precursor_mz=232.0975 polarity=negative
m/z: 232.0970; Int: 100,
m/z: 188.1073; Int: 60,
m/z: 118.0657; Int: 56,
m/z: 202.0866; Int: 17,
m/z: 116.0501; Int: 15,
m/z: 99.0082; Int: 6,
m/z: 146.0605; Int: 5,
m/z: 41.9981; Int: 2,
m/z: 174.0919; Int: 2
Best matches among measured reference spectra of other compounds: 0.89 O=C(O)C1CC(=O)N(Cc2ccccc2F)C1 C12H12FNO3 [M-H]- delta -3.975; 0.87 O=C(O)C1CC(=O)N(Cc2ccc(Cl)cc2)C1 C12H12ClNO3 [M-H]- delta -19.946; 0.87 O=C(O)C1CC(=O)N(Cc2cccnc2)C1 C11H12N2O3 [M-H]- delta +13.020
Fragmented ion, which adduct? [M-H]-
Which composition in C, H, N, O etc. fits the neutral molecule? C13H15NO3
Fragment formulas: 202.0866 C12H12NO2-; 188.1073 C12H14NO-; 118.0657 C8H8N-
Predicted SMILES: O=C1CC(C(=O)O)CN1Cc1ccc(C)cc1
Which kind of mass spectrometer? Orbitrap ID-X
CE: 30% (normalized)
